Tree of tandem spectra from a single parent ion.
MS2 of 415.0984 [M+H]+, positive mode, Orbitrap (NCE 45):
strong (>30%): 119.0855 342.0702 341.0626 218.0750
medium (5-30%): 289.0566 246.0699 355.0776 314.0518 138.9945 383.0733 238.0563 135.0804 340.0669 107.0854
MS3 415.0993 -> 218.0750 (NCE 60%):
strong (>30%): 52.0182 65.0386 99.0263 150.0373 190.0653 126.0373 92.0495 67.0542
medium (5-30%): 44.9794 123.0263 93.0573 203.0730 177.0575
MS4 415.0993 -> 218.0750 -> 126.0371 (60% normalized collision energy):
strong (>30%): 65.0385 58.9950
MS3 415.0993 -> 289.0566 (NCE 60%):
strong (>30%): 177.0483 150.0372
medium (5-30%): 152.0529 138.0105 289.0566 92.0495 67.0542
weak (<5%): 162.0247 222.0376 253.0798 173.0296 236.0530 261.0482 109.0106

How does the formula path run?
C20H20ClN4O2S+ -(C9H8ClNO2)-> C11H12N3S+
Based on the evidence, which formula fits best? C20H19ClN4O2S
2D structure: COC(=O)CC1N=C(c2ccc(Cl)cc2)c2c(sc(C)c2C)-n2c(C)nnc21
